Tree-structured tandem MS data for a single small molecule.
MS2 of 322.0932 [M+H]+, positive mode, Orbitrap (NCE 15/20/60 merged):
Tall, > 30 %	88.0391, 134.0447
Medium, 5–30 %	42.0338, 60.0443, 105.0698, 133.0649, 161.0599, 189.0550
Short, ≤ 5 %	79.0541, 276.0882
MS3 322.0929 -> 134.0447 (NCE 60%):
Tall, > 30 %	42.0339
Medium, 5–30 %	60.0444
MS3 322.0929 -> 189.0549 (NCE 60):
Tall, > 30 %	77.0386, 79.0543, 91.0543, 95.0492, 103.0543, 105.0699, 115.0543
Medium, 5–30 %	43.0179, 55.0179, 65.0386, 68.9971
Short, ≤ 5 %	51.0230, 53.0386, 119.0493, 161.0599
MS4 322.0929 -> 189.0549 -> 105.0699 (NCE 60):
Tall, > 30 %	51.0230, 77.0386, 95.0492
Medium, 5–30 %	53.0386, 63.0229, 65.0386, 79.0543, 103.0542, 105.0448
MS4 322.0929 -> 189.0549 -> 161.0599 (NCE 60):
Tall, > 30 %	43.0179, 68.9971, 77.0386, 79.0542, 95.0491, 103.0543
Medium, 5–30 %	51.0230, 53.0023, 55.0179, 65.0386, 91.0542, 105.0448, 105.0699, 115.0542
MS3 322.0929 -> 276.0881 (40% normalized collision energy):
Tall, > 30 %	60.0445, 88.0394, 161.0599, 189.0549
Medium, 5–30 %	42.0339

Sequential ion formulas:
C15H16NO7+ -(C11H8O3)-> C4H8NO4+
C15H16NO7+ -(C4H7NO4)-> C11H9O3+ -(CO)-> C10H9O2+
C15H16NO7+ -(CH2O2)-> C14H14NO5+
{"formula": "C15H15NO7", "class": "Hydroxycoumarins", "smiles": "Cc1cc(=O)oc2c(CN(CC(=O)O)CC(=O)O)c(O)ccc12", "name": "Calcein Blue"}
